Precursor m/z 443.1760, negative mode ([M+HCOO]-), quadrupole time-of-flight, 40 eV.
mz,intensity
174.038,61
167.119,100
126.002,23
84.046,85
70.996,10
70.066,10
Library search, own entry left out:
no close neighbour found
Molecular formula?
C21H26N4O2S
Annotated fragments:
174.038 C10H8NS-, 167.119 C9H15N2O-, 84.046 C4H6NO-, 70.066 C4H8N-
Ring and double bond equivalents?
11
Does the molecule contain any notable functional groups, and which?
amide; urea; benzene ring; thiazole
Compound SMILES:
Cc1nc(-c2ccccc2)sc1CNC(=O)N1CCCN(C(=O)C2CC2)CC1
